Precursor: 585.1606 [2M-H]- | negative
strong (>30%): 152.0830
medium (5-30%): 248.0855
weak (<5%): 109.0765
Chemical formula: C13H15N3O3S
What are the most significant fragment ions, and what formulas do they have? 152.0830 C7H10N3O-; 109.0765 C6H9N2-
Structural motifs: carboxylic acid; amide; thiophene; pyrazole
Structure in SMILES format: CCCc1cc(C(=O)NCc2ccc(C(=O)O)s2)[nH]n1
What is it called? 5-{[(3-propyl-1H-pyrazol-5-yl)formamido]methyl}thiophene-2-carboxylic acid
Instrument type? Bruker timsTOF Pro 2
Collision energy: 60 eV
Collision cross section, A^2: 254.4
